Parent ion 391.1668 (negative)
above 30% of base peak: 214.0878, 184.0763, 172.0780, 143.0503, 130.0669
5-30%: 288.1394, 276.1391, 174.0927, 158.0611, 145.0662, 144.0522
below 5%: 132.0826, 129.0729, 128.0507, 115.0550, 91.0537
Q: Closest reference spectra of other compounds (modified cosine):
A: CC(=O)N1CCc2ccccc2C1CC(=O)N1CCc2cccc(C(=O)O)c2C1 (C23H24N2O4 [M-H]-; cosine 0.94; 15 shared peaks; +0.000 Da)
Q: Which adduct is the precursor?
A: [M-H]-
Q: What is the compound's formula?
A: C23H24N2O4
Q: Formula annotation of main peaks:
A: 214.0878 C13H12NO2-, 143.0503 C10H7O-, 130.0669 C9H8N-
Q: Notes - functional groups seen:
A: carboxylic acid; amide; benzene ring
Q: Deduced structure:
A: CC(=O)N1CCc2ccccc2C1CC(=O)N1CCc2c(cccc2C(=O)O)C1
Q: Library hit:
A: 2-[2-(2-acetyl-1,2,3,4-tetrahydroisoquinolin-1-yl)acetyl]-1,2,3,4-tetrahydroisoquinoline-5-carboxylic acid
Q: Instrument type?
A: Bruker timsTOF Pro 2
Q: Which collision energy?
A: 40 eV
Q: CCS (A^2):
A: 195.7
